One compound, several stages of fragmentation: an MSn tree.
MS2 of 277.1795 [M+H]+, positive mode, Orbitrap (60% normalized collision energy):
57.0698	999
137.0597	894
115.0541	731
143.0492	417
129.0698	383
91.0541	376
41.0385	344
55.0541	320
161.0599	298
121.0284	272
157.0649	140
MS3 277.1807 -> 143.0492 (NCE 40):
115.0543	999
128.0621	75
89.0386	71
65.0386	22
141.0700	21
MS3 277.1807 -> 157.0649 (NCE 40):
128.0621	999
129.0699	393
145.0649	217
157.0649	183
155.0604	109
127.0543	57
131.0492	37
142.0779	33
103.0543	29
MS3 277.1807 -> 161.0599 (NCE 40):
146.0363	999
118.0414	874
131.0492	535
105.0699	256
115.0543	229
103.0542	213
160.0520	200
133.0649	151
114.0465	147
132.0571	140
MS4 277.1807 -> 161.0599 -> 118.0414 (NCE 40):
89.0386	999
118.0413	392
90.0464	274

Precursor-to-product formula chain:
C17H25O3+ -(C7H18O2)-> C10H7O+
C17H25O3+ -(C6H16O2)-> C11H9O+
C17H25O3+ -(C7H16O)-> C10H9O2+ -(C2H3O)-> C8H6O+
Top-ranked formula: C17H24O3
Based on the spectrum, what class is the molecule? Hydroxycinnamic acids and derivatives
Top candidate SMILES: CCCCCCCC(=O)C=Cc1ccc(O)c(OC)c1
